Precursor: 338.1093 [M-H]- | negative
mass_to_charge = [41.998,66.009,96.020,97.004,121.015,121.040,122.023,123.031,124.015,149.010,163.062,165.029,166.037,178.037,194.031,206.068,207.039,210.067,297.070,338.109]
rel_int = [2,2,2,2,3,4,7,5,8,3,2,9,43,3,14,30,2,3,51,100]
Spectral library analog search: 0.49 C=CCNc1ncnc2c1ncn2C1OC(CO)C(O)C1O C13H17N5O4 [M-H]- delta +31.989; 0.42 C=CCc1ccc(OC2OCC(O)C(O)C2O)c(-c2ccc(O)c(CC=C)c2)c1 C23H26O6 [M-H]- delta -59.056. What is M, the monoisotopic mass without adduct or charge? 339.1179. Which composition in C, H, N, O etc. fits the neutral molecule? C13H17N5O6. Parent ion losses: C5H8O4 (an anhydropentose) to 206.068. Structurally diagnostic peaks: 41.998 = cyanate. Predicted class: Nucleosides, nucleotides, and analogues > Purine nucleosides. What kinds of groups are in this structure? alcohol, imidazole, pyrimidine. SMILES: C=CCn1c(=O)n(C2OC(CO)C(O)C2O)c2[nH]c(N)nc(=O)c21. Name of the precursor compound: 2-amino-9-[(2R,3R,4S,5R)-3,4-dihydroxy-5-(hydroxymethyl)oxolan-2-yl]-6-hydroxy-7-prop-2-enylpurin-8-one. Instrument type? Orbitrap ID-X. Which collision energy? NCE 20/30/60 merged.
